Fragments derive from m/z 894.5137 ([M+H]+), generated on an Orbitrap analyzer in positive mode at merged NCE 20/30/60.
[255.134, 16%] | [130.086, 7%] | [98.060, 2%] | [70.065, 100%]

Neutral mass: 893.5051
Elemental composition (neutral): C50H67N7O8
Compound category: Carboxylic acids and derivatives / Amino acids, peptides, and analogues
SMILES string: COC(=O)NC(C(=O)N1CCCC1C(=O)Nc1ccc(C2CCC(c3ccc(NC(=O)C4CCCN4C(=O)C(NC(=O)OC)C(C)C)cc3)N2c2ccc(C(C)(C)C)cc2)cc1)C(C)C
Which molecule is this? Ombitasvir
